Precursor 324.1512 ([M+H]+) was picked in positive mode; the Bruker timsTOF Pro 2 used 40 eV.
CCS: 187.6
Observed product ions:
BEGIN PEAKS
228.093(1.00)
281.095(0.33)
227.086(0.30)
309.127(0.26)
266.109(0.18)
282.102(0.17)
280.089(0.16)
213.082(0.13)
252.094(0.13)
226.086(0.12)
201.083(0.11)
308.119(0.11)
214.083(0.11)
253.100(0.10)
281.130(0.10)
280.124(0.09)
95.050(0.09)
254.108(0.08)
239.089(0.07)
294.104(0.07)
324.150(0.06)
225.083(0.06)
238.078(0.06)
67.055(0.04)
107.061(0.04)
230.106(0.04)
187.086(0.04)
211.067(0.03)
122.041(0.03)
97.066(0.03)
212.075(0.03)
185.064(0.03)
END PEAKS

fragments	309.127 C18H16FN3O+, 281.095 C16H12FN3O+, 280.089 C16H11FN3O+, 266.109 C16H13FN3+, 252.094 C15H11FN3+, 228.093 C13H11FN3+, 213.082 C13H10FN2+, 201.083 C12H10FN2+
neutral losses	CH3 (a methyl radical) to 309.127
formula	C19H18FN3O
groups	amide, benzene ring, aryl fluoride, alkyne
name	1-[3-(4-fluorophenyl)-5H,6H,7H,8H-pyrido[4,3-c]pyridazin-6-yl]-4-methylpent-2-yn-1-one
smiles	CC(C)C#CC(=O)N1CCc2nnc(-c3ccc(F)cc3)cc2C1
